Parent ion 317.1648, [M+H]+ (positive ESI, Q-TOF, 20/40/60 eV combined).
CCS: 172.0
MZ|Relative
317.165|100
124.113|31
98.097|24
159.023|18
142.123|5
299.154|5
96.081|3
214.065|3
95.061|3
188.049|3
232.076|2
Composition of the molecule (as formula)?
C13H24N4O3S
Main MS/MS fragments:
299.154 C13H23N4O2S+, 214.065 C8H12N3O2S+, 159.023 C5H7N2O2S+, 142.123 C8H16NO+, 124.113 C8H14N+, 98.097 C6H12N+, 96.081 C6H10N+, 95.061 C5H7N2+
Substructure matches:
alcohol; tertiary amine; sulfonamide; piperidine; imidazole
Structure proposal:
Cc1nc(S(=O)(=O)NCC(O)CN2CCCCC2)cn1C
Structure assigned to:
N-[(2R)-2-hydroxy-3-(piperidin-1-yl)propyl]-1,2-dimethyl-1H-imidazole-4-sulfonamide
